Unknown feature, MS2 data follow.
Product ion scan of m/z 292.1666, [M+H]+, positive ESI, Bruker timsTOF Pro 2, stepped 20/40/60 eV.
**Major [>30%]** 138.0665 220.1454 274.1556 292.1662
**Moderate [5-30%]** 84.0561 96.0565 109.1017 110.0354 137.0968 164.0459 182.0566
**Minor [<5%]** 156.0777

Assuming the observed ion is [M+H]+, M is 292.1666 - 1.0073 = 291.1593 Da.
Mass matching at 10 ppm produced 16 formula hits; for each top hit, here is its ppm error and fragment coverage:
C8H21N9OS +1.2 ppm, 100%
C13H26NO4P -2.1 ppm, 100%
C14H26ClNO3 -2.7 ppm, 98%
C15H21N3O3 +3.5 ppm, 100%
Parsimony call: C15H21N3O3 (+3.5 ppm, RDBE 7) beats C8H21N9OS, which covers the fragments equally but needs more heteroatom kinds.
Proposed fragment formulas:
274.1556 C15H20N3O2+, loss of water (H2O)
220.1454 C12H18N3O+, loss of C3H4O2
138.0665 C6H8N3O+, loss of C9H14O2
110.0354 C4H4N3O+, loss of C11H18O2
109.1017 C8H13+, loss of C7H9N3O3
96.0565 C4H6N3+, loss of C11H16O3
84.0561 C3H6N3+, loss of C12H16O3
In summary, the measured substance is CC1CC2CC2CC1C(=O)Nc1ccn(CCC(=O)O)n1, of composition C15H21N3O3.
